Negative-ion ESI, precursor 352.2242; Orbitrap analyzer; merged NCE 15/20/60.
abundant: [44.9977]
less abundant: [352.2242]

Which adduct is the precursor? [M+HCOO]-
Formula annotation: C17H29N3O2
PRECURSOR_FORMULA: C18H30N3O4-
Any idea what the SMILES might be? O=C(N)C1CN(C(=O)NC2CCC3CCCCC3C2)CC1C
